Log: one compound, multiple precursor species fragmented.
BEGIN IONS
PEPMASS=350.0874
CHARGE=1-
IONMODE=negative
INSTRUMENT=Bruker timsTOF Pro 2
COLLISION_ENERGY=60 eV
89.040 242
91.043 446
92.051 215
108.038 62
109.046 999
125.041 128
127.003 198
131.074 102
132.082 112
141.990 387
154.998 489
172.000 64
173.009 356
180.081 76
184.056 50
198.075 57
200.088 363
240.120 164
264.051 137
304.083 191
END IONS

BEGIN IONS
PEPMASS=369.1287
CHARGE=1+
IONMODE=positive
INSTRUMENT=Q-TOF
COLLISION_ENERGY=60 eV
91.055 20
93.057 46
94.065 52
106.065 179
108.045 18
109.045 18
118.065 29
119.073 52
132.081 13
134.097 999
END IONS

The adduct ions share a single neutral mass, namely 351.0947 from 350.0874 as [M-H]-, 351.0949 from 369.1287 as [M+NH4]+.
Question: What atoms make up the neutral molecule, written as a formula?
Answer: C17H18FNO4S
Question: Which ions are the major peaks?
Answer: from the [M-H]- precursor, 173.009 C7H6FO2S-, 154.998 C7H4FOS-, 141.990 C6H3FOS-, 109.046 C7H6F-, 91.043 C6H5N-
Question: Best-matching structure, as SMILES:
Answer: Cc1c(F)cccc1S(=O)(=O)Nc1ccc(C(C)(C)C(=O)O)cc1
